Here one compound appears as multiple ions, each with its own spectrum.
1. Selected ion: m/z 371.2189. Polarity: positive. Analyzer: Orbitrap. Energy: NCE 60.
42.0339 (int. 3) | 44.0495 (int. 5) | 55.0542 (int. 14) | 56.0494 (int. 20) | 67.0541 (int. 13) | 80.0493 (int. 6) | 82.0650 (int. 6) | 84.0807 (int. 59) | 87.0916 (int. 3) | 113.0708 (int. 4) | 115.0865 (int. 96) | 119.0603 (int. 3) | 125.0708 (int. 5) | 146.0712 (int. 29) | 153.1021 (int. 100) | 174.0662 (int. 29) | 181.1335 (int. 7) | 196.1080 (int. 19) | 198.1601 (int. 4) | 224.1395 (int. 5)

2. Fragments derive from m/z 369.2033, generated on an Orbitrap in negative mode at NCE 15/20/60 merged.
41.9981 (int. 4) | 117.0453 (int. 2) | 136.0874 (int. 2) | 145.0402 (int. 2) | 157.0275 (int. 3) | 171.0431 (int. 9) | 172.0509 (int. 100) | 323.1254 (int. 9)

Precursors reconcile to 370.2116 from 371.2189 as [M+H]+, 370.2106 from 369.2033 as [M-H]-.
formula	C19H26N6O2
fragments	from the [M-H]- precursor, 172.0509 C9H6N3O-; 41.9981 CNO-
smiles	CCN1CCN(C2CCN(C(=O)Nc3ccc(C)c4cn[nH]c34)CC2)C1=O
